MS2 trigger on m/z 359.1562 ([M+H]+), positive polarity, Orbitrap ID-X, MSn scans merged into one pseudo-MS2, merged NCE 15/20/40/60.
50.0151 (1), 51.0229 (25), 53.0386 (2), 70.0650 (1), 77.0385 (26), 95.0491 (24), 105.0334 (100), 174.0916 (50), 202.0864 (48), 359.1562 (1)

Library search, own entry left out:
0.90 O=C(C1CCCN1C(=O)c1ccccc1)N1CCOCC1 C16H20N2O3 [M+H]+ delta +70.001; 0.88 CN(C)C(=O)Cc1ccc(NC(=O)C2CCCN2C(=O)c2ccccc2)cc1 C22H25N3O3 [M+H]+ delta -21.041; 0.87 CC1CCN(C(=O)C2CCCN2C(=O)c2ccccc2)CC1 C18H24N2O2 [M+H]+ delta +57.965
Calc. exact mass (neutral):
358.1493
Which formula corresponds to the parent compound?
C20H20F2N2O2
Can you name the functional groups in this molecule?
amide, benzene ring, pyrrolidine, aryl fluoride
Annotated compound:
1-benzoyl-N-[2-(2,6-difluorophenyl)ethyl]pyrrolidine-2-carboxamide
Structure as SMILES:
c1cc(F)c(CCNC(=O)C2CCCN2C(=O)c2ccccc2)c(F)c1
